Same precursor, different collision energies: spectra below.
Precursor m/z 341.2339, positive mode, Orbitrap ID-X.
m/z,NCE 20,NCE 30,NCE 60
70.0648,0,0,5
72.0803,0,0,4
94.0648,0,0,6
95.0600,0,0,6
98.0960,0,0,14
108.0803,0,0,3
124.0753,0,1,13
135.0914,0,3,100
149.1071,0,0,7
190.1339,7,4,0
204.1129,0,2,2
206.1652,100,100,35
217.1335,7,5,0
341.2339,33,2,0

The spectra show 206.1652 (C12H20N3+) as the strongest signal at low energy, with 135.0914 (C8H11N2+) taking its place at high energy.
Question: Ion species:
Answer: [M+H]+
Question: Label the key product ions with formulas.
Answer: 206.1652 C12H20N3+, 135.0914 C8H11N2+, 124.0753 C7H10NO+, 98.0960 C6H12N+
Question: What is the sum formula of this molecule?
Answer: C20H28N4O
Question: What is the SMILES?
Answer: CCC(C(=O)Nc1ccc(C)cc1)N1CCC(c2ccn(C)n2)CC1
